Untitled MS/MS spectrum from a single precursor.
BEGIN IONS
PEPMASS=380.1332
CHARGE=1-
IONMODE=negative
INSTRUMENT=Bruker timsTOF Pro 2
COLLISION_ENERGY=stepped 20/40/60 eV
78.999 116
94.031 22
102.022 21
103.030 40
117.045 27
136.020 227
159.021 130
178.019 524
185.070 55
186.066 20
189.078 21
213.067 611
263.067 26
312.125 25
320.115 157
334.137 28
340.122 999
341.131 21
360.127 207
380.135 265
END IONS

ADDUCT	[M-H]-
NEUTRAL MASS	381.1413
PRECURSOR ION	C17H17F3N5O2-
FRAGMENTS	340.122 C17H15FN5O2-, 213.067 C12H9N2O2-, 136.020 C7H3FNO-
FORMULA	C17H18F3N5O2
RDBE	10
GROUPS	amide, aniline nitrogen, pyridine, piperidine, trifluoromethyl
SMILES	O=C(NC1CCN(c2cccnn2)CC1)c1cccnc1OCC(F)(F)F
NAME	N-[1-(pyridazin-3-yl)piperidin-4-yl]-2-(2,2,2-trifluoroethoxy)pyridine-3-carboxamide
